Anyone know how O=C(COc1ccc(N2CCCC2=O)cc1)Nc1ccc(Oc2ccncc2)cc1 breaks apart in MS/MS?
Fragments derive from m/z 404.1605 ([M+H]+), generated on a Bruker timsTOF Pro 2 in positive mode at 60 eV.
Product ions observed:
79.042 0.30 = C5H5N+
96.045 0.05 = C5H6NO+
104.049 0.02 = C7H6N+
122.061 0.09 = C7H8NO+
133.052 0.04 = C8H7NO+
160.077 0.02 = C10H10NO+
171.092 0.04 = C11H11N2+
184.076 0.02
185.082 0.02
186.080 0.10 = C11H10N2O+
199.088 0.13 = C12H11N2O+
227.083 1.00 = C13H11N2O2+
